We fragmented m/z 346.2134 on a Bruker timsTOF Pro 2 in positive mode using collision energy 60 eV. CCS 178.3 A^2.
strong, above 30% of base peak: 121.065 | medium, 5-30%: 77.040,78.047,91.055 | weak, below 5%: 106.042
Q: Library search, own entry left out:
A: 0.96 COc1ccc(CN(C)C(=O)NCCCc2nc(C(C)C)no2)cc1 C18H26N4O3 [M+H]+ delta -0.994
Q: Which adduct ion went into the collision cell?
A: [M+H]+
Q: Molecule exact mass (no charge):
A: 345.2052
Q: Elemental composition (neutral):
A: C19H27N3O3
Q: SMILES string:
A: COc1ccc(COCC(O)CN2CCC(c3cn[nH]c3)CC2)cc1
